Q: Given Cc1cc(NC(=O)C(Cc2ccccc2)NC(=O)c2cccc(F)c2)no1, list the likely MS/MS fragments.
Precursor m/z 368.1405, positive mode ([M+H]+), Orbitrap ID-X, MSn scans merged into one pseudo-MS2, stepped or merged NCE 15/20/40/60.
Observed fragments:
over 30%: 123.0239 [C7H4FO+], 242.0975 [C15H13FNO+], 75.0228 [C6H3+]. 5 to 30%: 113.0396, 123.0349, 99.0551 [C4H7N2O+], 270.0924 [C16H13FNO2+], 95.0291 [C6H4F+], 44.0495. up to 5%: 74.0150, 72.0442, 43.0291.
